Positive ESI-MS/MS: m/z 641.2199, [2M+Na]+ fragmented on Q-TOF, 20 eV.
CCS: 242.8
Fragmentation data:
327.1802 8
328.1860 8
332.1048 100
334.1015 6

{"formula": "C14H19N3O3S"}
